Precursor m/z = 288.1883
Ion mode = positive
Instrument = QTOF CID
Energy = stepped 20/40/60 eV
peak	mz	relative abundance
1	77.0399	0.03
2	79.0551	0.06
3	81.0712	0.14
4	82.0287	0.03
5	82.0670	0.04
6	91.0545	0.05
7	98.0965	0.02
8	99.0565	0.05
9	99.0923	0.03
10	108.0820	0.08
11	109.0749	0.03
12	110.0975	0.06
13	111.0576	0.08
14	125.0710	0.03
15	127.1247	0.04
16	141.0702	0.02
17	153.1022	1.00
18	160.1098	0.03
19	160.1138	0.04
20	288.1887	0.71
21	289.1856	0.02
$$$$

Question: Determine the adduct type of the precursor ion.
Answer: [M+H]+
Question: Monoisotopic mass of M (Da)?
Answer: 287.1809
Question: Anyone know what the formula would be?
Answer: C14H23F2N3O
Question: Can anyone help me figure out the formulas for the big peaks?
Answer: 153.1022 C8H13N2O+; 110.0975 C7H12N+; 99.0565 C4H7N2O+; 91.0545 C7H7+; 81.0712 C6H9+
Question: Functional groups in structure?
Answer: secondary amine, urea, pyrrolidine
Question: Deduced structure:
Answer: O=C(NC1CCC(F)(F)CC1)N1C2CCNCC1CC2
